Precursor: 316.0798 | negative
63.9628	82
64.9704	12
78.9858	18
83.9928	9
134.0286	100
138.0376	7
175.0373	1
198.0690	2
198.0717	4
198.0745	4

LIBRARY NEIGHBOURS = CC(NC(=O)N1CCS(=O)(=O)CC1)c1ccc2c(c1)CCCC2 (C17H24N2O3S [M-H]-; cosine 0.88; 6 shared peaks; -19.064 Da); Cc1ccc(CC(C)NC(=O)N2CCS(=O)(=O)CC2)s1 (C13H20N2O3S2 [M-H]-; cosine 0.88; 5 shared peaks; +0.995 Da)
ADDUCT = [M-H]-
FORMULA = C12H19N3O3S2
FRAGMENTS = 134.0286 C4H8NO2S-; 83.9928 C3H2NS-; 78.9858 CH3O2S-; 64.9704 HO2S-; 63.9628 O2S-
SMILES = s1ccnc1C(C)(CC)NC(=O)N1CCS(=O)(=O)CC1
INSTRUMENT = Bruker timsTOF Pro 2
COLLISION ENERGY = 40 eV
CCS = 167.5
